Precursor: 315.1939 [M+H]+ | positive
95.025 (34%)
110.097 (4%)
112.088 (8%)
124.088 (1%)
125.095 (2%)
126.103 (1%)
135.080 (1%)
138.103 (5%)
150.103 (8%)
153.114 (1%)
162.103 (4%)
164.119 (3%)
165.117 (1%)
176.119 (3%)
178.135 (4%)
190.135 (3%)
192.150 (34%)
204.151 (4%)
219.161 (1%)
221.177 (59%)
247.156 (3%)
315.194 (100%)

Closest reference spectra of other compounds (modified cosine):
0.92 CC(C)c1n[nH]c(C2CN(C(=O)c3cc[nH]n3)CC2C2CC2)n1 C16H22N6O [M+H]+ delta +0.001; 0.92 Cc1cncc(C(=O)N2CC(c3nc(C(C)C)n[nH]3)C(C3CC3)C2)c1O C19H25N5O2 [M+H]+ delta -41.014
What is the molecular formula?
C16H22N6O
What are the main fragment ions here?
221.177 C12H21N4+; 192.150 C11H18N3+; 150.103 C8H12N3+; 112.088 C5H10N3+; 95.025 C4H3N2O+
Detected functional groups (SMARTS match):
amide; pyrrolidine; imidazole
Structure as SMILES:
CC(C)c1n[nH]c(C2CN(C(=O)c3cnc[nH]3)CC2C2CC2)n1
Compound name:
5-[(3R,4R)-4-cyclopropyl-1-(1H-imidazole-5-carbonyl)pyrrolidin-3-yl]-3-(propan-2-yl)-1H-1,2,4-triazole
Instrument:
Bruker timsTOF Pro 2
Energy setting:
stepped 20/40/60 eV
CCS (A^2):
176.1
